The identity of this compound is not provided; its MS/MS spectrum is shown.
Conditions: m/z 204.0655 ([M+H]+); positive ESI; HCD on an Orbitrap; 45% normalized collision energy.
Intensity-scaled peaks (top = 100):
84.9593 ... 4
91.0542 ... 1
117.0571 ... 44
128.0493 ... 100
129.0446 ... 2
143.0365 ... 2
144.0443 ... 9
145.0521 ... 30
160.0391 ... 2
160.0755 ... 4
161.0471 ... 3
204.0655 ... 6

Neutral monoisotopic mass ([M+H]+): 204.0655 - 1.0073 = 203.0582 Da
Note: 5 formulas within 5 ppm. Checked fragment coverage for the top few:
C11H9NO3 -0.1 ppm, 97%
C9H11F2NS +1.0 ppm, 22%
C6H10ClN5O +4.1 ppm, 3%
C5H10N5O2P +5.0 ppm, 96%
Record: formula C11H9NO3; mass accuracy -0.1 ppm; RDBE 8; chosen by fragment support.
Subformula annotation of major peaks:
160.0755 C10H10NO+, loss of carbon dioxide (CO2)
145.0521 C9H7NO+, loss of C2H3O2
144.0443 C9H6NO+, loss of C2H4O2
128.0493 C9H6N+, loss of C2H4O3
117.0571 C8H7N+, loss of C3H3O3
Fragment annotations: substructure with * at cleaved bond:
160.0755 *c1c(OC)cnc2ccccc12
145.0521 *Oc1cnc2ccccc2c1*
144.0443 *Oc1cnc2ccccc2c1*
128.0493 *c1cnc2ccccc2c1*
Solution: 3-methoxyquinoline-4-carboxylic acid (C11H9NO3), SMILES c12ccccc1ncc(OC)c2C(=O)O.
